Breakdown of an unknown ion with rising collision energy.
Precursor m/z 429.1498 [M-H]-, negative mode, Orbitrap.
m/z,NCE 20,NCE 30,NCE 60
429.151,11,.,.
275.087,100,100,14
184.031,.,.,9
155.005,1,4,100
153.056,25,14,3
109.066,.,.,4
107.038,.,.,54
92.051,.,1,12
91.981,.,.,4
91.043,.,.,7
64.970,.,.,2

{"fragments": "155.005 C6H5NO2S-, 153.056 C8H9O3-, 107.038 C6H5NO-, 92.051 C6H6N-", "formula": "C22H26N2O5S", "smiles": "CN(Cc1ccccc1)S(=O)(=O)c1ccc(NC(=O)C2CCCCC2C(=O)O)cc1", "name": "2-[(4-{[benzyl(methyl)amino]sulfonyl}anilino)carbonyl]cyclohexanecarboxylic acid"}
